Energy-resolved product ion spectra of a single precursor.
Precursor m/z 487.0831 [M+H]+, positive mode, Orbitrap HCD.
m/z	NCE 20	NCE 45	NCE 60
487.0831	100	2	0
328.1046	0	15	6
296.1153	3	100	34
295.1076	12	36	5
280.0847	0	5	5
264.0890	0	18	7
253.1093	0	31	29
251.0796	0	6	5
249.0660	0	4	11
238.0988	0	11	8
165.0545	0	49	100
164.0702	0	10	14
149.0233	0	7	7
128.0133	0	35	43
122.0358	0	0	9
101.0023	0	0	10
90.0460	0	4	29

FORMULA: C22H19ClN4O5S
NAME: N-(5-CHLOROPYRIDIN-2-YL)-5-[5-(3,4-DIMETHOXYPHENYL)-1,3,4-OXADIAZOL-2-YL]-2-METHYLBENZENE-1-SULFONAMIDE
SMILES: COc1ccc(-c2nnc(-c3ccc(C)c(S(=O)(=O)Nc4ccc(Cl)cn4)c3)o2)cc1OC
